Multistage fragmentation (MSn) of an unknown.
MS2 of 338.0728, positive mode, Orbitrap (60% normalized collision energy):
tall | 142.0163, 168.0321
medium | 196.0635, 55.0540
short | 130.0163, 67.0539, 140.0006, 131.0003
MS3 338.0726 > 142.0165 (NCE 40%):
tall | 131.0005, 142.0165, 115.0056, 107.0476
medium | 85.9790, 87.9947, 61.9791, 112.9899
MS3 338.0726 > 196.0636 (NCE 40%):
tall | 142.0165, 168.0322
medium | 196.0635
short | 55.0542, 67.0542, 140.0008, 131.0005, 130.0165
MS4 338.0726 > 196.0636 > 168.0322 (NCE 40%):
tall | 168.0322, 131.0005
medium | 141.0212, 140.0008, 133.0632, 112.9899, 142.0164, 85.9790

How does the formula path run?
C15H17ClN3O2S+ -(C10H12O2S)-> C5H5ClN3+
C15H17ClN3O2S+ -(C6H6O2S)-> C9H11ClN3+ -(C2H4)-> C7H7ClN3+
adduct: [M+H]+
formula: C15H16ClN3O2S
smiles: O=S(=O)(c1ccccc1)C1CCN(c2ncc(Cl)cn2)CC1
